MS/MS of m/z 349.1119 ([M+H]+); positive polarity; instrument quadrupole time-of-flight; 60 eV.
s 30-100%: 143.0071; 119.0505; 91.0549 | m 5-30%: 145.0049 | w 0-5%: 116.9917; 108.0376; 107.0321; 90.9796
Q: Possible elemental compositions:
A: C10H20Cl2F2N6O (+0.7 ppm), C9H20ClF2N6O2P (+1.2 ppm), C18H18ClFN2O2 (+1.6 ppm), C24H13FN2 (-4.7 ppm); 95 CHNOPSFCl formulas within 10 ppm
Q: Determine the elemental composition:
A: C18H18ClFN2O2
Q: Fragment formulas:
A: 143.0071 C7H5ClF+
Q: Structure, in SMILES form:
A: Cc1cccc(C(=O)NCC(=O)N(C)Cc2c(F)cccc2Cl)c1
